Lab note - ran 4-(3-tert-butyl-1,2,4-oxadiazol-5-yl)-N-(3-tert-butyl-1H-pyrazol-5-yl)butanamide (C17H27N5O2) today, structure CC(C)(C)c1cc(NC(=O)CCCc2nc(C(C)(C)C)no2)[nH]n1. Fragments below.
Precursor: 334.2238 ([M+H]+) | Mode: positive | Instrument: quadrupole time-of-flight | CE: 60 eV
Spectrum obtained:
>30%: 84.056 [C3H6N3+] 140.119 [C7H14N3+] 176.119 [C10H14N3+]
5-30%: 110.035 [C4H4N3O+] 120.056 [C6H6N3+] 124.087 [C6H10N3+] 125.095 161.095
CCS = 186.8
